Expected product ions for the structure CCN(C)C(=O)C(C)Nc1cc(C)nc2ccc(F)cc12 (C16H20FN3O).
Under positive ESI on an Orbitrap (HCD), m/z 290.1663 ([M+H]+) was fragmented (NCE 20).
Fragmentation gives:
290.1663 100
203.0978 16
72.0805 3
